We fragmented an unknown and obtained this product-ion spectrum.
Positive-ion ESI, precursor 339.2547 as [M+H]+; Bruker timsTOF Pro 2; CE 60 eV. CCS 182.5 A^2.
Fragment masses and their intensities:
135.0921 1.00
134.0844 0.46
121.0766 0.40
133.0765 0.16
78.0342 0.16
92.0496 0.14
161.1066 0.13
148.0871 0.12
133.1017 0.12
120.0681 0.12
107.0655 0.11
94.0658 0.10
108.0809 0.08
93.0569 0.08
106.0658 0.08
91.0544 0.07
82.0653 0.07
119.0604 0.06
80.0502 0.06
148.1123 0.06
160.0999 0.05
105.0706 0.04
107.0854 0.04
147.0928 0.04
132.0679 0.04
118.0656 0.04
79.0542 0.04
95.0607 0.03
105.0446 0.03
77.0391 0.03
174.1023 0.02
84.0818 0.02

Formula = C21H30N4
Name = [1-(2,4-dimethylphenyl)ethyl]({[6-(4-methylpiperazin-1-yl)pyridin-3-yl]methyl})amine
Smiles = Cc1ccc(C(C)NCc2ccc(N3CCN(C)CC3)nc2)c(C)c1
